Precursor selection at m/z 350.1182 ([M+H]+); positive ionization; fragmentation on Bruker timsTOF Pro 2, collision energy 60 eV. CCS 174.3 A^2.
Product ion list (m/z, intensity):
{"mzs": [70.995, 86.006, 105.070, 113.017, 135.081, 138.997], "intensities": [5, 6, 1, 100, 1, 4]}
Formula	C16H19N3O4S
Precursor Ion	C16H20N3O4S+
Fragments	138.997 C5H3N2OS+, 113.017 C4H5N2S+, 86.006 C3H4NS+
Smiles	N(C(=O)NCCc1ccc(OC)cc1)c1nc(CC(=O)OC)cs1
